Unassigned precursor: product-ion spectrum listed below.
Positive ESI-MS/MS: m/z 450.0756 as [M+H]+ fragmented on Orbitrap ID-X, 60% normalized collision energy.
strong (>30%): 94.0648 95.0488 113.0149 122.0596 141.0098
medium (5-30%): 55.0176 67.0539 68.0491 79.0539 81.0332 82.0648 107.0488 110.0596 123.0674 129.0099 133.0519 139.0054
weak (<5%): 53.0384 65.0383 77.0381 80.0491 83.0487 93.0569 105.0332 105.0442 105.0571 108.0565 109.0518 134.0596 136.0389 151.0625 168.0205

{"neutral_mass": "449.0700", "formula": "C21H20ClNO6S", "smiles": "COc1ccc(S(=O)(=O)C(CNC(=O)COc2ccc(Cl)cc2)c2ccco2)cc1"}
